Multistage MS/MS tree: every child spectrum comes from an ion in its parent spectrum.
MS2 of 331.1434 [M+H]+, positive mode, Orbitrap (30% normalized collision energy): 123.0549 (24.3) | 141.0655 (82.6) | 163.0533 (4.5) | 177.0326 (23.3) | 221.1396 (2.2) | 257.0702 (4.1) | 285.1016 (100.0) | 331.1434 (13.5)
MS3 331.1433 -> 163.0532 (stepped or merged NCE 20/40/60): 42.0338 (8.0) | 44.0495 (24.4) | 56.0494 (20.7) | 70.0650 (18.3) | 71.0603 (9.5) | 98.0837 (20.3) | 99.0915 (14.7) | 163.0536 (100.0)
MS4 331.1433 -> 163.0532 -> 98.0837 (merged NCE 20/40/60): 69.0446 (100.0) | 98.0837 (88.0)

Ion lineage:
C13H23N4O4S+ -(C8H12N2O2)-> C5H11N2O2S+ -(HO2S)-> C5H10N2+
Which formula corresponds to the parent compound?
C13H22N4O4S
Predicted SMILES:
CCOC(=O)N1CCCN(S(=O)(=O)c2cn(C)c(C)n2)CC1
